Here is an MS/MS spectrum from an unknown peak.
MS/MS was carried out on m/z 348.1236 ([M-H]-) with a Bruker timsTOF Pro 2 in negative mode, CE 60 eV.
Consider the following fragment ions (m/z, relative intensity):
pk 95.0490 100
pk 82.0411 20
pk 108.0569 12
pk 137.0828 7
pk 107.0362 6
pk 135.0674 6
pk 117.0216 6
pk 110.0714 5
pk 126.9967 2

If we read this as [M-H]-, the neutral should be 348.1236 + 1.0073 = 349.1309 Da.
Of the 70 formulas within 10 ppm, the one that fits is C16H20ClN5O2 (+0.9 ppm, RDBE 9).
Subformula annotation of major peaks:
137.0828 C6H9N4-, loss of C10H10ClNO2
135.0674 C6H7N4-, loss of C10H12ClNO2
108.0569 C5H6N3-, loss of C11H13ClN2O2
107.0362 C4H3N4-, loss of C12H16ClNO2
82.0411 C3H4N3-, loss of C13H15ClN2O2
Annotated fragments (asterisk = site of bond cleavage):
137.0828 *N1CCn2nc(C)nc2C1
135.0674 *N1CCn2nc(C)nc2C1
82.0411 *c1nc(C)nn1*
Compound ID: N-[(4-chloro-2-ethoxyphenyl)methyl]-2-methyl-5H,6H,7H,8H-[1,2,4]triazolo[1,5-a]pyrazine-7-carboxamide; molecular formula C16H20ClN5O2; SMILES CCOc1cc(Cl)ccc1CNC(=O)N1CCn2nc(C)nc2C1
